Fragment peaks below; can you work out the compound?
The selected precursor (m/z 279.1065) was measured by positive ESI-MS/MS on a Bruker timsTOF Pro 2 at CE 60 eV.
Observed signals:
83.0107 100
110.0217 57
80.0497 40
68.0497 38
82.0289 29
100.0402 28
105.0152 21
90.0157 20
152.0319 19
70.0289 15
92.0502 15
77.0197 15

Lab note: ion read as [M+H]+, so M = 279.1065 - 1.0073 = 278.0992 Da.
Candidate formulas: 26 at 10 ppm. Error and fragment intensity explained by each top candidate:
C10H13F3N4O2 +0.6 ppm, 100%
C13H12F2N4O +4.7 ppm, 93%
C12H14N4O4 -8.2 ppm, 96%
Going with C10H13F3N4O2 here - most fragments fit it, +0.6 ppm off, RDBE 5.
Subformula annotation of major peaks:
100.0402 C4H6NO2+, loss of C6H8F3N3
83.0107 C2H2F3+, loss of C8H12N4O2
82.0289 C4H4NO+, loss of C6H10F3N3O
80.0497 C5H6N+, loss of C5H8F3N3O2
70.0289 C3H4NO+, loss of C7H10F3N3O
68.0497 C4H6N+, loss of C6H8F3N3O2
These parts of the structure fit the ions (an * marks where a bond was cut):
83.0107 *CC(F)(F)F
82.0289 *OC1CCN(*)C1
68.0497 *C1CCN(*)C1
Our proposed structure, COC1CCN(C(=O)c2cn(CC(F)(F)F)nn2)C1, matches the formula C10H13F3N4O2.
